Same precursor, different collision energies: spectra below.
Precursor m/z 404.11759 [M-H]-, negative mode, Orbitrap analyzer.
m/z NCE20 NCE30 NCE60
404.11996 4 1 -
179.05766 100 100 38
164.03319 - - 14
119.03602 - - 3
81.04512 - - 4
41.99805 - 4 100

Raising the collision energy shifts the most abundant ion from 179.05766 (C7H7N4O2-) to 41.99805 (CNO-).
Q: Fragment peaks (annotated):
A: 179.05766 C7H7N4O2-, 41.99805 CNO-
Q: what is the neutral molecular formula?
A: C18H17F2N5O4
Q: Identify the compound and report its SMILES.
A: Cn1ccnc1C1(CNC(=O)c2ccc(OC3CC3(F)F)cc2)NC(=O)NC1=O
